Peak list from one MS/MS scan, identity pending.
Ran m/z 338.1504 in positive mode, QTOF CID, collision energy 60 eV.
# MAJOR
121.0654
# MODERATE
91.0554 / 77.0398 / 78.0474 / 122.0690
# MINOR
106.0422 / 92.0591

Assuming [M+H]+, subtracting the adduct gives 338.1504 - 1.0073 = 337.1431 Da for the neutral.
Tolerance 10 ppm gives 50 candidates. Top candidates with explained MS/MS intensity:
C19H19N3O3 +1.4 ppm, 100%
C11H20F5N3O3 +1.9 ppm, 100%
C16H20FN3O4 -2.0 ppm, 100%
C9H17F2N9O3 +2.6 ppm, 100%
Candidate C19H19N3O3 preferred (+1.4 ppm, RDBE 12); candidates such as C11H20F5N3O3 achieve the same coverage only with more heteroatom kinds.
Annotated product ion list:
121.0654 C8H9O+, loss of C11H11N3O2; methoxybenzyl
91.0554 C7H7+, loss of C12H13N3O3; benzyl/tropylium
78.0474 C6H6+, loss of C13H14N3O3
77.0398 C6H5+, loss of C13H15N3O3; phenyl
Fragment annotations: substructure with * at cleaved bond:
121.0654 *Cc1ccc(OC)cc1
91.0554 *Cc1ccc(*)cc1
ID: COc1ccc(-n2ccnc(NCc3ccc(OC)cc3)c2=O)cc1  FORMULA: C19H19N3O3
